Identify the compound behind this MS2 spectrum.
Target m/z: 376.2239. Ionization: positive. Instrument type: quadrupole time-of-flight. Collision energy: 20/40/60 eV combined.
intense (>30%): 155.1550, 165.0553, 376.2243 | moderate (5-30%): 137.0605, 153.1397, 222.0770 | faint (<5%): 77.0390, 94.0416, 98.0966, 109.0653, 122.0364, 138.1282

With [M+H]+ as the ion type, we get M = 376.2239 - 1.0073 = 375.2166.
Within 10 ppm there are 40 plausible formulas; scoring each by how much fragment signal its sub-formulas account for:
C13H29N9O2S +0.4 ppm, 100%
C20H29N3O4 +2.2 ppm, 100%
C15H30ClN7O2 +4.5 ppm, 100%
Tie-break: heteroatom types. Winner C20H29N3O4 (+2.2 ppm, RDBE 8); runner-up C13H29N9O2S needs more element kinds.
How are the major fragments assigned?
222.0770 C11H12NO4+, loss of C9H18N2
165.0553 C9H9O3+, loss of C11H21N3O
155.1550 C9H19N2+, loss of C11H11NO4
153.1397 C9H17N2+, loss of C11H13NO4
137.0605 C8H9O2+, loss of C12H21N3O2
77.0390 C6H5+, loss of C14H25N3O4; phenyl
Observed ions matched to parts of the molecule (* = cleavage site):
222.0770 *C(=O)CNC(=O)c1ccc(OC)c(OC)c1
165.0553 *C(=O)c1ccc(OC)c(OC)c1
155.1550 *N1CC2CCCCN2CC1C
153.1397 *N1CC2CCCCN2CC1C
Compound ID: 3,4-dimethoxy-N-(2-{3-methyl-octahydro-1H-pyrido[1,2-a]pyrazin-2-yl}-2-oxoethyl)benzamide; molecular formula C20H29N3O4; SMILES COc1ccc(C(=O)NCC(=O)N2CC3CCCCN3CC2C)cc1OC
Stereochemistry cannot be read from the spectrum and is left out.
